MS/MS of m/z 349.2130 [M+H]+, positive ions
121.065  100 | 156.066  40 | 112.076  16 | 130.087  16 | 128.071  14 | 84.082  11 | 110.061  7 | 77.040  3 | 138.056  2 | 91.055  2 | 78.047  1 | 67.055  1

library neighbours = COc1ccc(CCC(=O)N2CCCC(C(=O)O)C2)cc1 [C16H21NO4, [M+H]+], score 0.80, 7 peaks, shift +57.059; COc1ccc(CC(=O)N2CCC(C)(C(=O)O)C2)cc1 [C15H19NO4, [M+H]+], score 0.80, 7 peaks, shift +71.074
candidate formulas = C19H28N2O4 (+2.3 ppm), C14H29ClN6O2 (+4.8 ppm), C13H29N6O3P (+5.3 ppm), C19H31ClF2O (+7.4 ppm); 30 CHNOPSFCl formulas within 10 ppm
formula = C19H28N2O4
fragments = 156.066 C7H10NO3+; 121.065 C8H9O+; 112.076 C6H10NO+
diagnostic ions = 121.065 = methoxybenzyl; 84.082 = tetrahydropyridinium (piperidine type); 77.040 = phenyl
smiles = COc1ccc(CNC(=O)N2CCC(C(=O)OC(C)(C)C)CC2)cc1
instrument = Bruker timsTOF Pro 2
collision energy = 40 eV
ccs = 191.1
